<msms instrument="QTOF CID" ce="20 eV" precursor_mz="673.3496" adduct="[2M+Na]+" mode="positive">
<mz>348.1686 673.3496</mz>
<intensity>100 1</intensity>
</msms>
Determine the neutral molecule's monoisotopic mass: 325.1790. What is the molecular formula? C19H23N3O2.
